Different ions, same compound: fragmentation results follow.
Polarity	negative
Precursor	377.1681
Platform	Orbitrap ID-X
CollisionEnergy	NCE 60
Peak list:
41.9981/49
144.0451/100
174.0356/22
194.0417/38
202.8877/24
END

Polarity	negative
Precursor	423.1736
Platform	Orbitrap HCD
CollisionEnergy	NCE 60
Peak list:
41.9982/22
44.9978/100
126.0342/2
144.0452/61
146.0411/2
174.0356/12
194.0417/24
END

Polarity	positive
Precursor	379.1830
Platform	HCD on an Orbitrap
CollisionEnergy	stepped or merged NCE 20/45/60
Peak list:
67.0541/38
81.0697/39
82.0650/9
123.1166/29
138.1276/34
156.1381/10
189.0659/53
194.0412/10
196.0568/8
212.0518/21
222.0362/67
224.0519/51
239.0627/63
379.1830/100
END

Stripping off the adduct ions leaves 378.1754 from 377.1681 as [M-H]-; 378.1754 from 423.1736 as [M+HCOO]-; 378.1757 from 379.1830 as [M+H]+.
Question: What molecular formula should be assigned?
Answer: C20H24F2N2O3
Question: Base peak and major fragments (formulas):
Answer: from the [M-H]- precursor, 174.0356 C10H5FNO-, 144.0451 C9H6NO-, 41.9981 CNO-
Question: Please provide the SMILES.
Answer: CC(C)(O)C1CCC(NC(=O)c2cnc3cc(OC(F)F)ccc3c2)CC1
Question: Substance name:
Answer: HPGDS inhibitor 2
